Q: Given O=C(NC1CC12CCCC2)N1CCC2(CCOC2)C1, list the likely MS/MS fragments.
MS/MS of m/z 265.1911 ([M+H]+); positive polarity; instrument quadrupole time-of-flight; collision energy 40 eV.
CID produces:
M, 5-30% | 136.076 [C8H10NO+],126.092 [C7H12NO+],124.077 [C7H10NO+],109.066 [C7H9O+],95.086 [C7H11+],83.086 [C6H11+],83.050 [C5H7O+],82.066 [C5H8N+]
S, >30% | 154.087 [C8H12NO2+],126.056 [C6H8NO2+],111.081 [C7H11O+],93.070 [C7H9+],91.055 [C7H7+],81.071 [C6H9+],79.055 [C6H7+],77.039 [C6H5+]
CCS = 167.6
